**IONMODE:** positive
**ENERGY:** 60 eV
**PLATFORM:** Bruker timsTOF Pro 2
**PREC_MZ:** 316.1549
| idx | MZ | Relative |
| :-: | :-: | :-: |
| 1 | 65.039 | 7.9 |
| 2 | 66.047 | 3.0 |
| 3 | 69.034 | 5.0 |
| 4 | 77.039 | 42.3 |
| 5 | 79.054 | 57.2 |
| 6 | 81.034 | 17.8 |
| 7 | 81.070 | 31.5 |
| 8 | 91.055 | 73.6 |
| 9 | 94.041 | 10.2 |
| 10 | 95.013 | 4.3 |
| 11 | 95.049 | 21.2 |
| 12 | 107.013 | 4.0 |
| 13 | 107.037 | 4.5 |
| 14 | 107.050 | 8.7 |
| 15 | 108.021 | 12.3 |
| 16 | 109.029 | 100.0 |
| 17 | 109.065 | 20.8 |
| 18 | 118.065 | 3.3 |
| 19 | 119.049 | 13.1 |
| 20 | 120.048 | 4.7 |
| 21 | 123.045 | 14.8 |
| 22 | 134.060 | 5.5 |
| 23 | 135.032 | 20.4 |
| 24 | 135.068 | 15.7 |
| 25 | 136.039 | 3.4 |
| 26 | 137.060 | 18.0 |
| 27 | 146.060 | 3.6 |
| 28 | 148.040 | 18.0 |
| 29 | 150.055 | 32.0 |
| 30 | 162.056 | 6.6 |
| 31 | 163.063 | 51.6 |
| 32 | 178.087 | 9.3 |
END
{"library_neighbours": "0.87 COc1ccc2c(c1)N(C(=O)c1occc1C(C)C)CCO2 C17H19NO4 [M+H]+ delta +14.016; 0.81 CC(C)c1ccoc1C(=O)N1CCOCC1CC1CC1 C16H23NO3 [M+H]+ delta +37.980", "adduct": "[M+H]+", "formula": "C18H21NO4", "diagnostic_ions": "77.039 = phenyl", "rdbe": "9", "smiles": "CC(C)c1ccoc1C(=O)N1CC(C)Oc2ccc(OC)cc21"}
